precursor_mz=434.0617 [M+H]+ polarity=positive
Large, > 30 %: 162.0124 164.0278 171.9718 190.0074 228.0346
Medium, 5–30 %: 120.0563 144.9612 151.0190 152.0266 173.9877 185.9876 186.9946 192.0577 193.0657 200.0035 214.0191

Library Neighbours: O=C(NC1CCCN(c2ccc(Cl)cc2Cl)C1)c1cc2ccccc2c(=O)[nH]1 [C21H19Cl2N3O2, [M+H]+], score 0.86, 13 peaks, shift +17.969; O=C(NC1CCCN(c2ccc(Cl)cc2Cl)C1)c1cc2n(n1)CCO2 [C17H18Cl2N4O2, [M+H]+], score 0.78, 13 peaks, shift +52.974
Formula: C19H17Cl2N5OS
Smiles: O=C(NC1CCCN(c2ccc(Cl)cc2Cl)C1)c1cnc(-c2ncccn2)s1
Instrument: Bruker timsTOF Pro 2
Collision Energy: 60 eV
Ccs: 203.9
